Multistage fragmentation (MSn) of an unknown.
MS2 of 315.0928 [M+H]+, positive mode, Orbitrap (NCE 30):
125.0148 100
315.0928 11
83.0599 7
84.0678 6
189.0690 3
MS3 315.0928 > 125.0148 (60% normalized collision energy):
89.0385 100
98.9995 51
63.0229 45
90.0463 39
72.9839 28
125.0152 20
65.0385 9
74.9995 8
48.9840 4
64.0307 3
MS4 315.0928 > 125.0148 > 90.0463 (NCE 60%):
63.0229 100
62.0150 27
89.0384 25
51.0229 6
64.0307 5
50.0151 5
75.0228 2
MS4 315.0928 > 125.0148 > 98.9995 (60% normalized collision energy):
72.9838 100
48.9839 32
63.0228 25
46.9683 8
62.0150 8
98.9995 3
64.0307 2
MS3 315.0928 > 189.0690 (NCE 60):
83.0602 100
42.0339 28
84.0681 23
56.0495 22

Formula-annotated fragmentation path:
C14H20ClN2O2S+ -(C7H14N2O2S)-> C7H6Cl+ -(Cl)-> C7H6+
C14H20ClN2O2S+ -(C7H14N2O2S)-> C7H6Cl+ -(C2H2)-> C5H4Cl+
C14H20ClN2O2S+ -(C7H7Cl)-> C7H13N2O2S+
Assigned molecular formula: C14H19ClN2O2S. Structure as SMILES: O=S(=O)(C1CC1)N1CCN(Cc2ccc(Cl)cc2)CC1.
